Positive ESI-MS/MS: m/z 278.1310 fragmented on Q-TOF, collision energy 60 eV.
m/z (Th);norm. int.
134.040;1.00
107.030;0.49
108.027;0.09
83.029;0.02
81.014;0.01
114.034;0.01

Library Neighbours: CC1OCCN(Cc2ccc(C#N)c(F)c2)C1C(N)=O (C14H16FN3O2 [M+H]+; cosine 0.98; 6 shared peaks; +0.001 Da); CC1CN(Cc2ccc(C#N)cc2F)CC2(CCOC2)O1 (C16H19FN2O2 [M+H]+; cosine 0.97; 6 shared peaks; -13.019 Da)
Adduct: [M+H]+
Neutral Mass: 277.1227
Candidate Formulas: C11H17F2N3O3 (-0.3 ppm), C14H16FN3O2 (+3.9 ppm), C9H17ClFN7 (+6.9 ppm); 18 CHNOPSFCl formulas within 10 ppm
Formula: C14H16FN3O2
Fragments: 134.040 C8H5FN+, 107.030 C7H4F+
Groups: amide; methoxy; tertiary amine; nitrile; benzene ring; pyrrolidine; aryl fluoride
Smiles: COC1CC(C(N)=O)N(Cc2ccc(C#N)cc2F)C1
